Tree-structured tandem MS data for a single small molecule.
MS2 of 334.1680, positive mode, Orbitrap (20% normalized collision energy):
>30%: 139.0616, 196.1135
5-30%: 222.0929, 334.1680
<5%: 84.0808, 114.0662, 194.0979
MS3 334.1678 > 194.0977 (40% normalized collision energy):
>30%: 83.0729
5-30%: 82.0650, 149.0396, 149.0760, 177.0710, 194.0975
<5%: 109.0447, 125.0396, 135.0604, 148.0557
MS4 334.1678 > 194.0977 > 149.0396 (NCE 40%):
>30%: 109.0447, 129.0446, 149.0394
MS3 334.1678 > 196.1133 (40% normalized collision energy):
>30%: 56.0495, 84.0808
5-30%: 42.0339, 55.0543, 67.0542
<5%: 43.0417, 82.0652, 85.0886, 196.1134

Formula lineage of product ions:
C16H21FN5O2+ -(C5H8N4O)-> C11H13FNO+ -(C2H7N)-> C9H6FO+
C16H21FN5O2+ -(C5H6N4O)-> C11H15FNO+
Adduct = [M+H]+
Formula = C16H20FN5O2
Smiles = Cn1cnc(CNC(=O)N2CCCC2COc2ccc(F)cc2)n1
